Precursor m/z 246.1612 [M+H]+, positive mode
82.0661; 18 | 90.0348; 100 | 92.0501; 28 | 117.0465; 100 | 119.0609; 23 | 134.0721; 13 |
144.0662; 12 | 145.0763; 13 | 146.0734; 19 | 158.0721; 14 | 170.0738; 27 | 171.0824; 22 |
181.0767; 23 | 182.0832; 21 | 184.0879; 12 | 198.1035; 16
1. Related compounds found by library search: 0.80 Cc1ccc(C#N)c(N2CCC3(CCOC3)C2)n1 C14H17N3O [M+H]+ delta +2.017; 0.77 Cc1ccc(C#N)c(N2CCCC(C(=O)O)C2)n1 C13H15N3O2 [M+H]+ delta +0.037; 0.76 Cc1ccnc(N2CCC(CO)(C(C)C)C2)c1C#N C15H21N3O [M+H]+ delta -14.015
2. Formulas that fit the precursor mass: C11H20FN3O2 (-0.1 ppm), C12H24NO2P (-2.2 ppm), C13H24ClNO (-2.9 ppm), C14H19N3O (+4.5 ppm); 6 CHNOPSFCl formulas within 10 ppm
3. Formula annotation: C14H19N3O
4. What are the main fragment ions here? 117.0465 C7H5N2+, 92.0501 C6H6N+, 90.0348 C6H4N+
5. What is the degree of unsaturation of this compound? 7
6. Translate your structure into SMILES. COC1(C)CCCN(c2nc(C)ccc2C#N)C1
7. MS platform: Bruker timsTOF Pro 2
8. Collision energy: 60 eV
9. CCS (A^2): 155.6
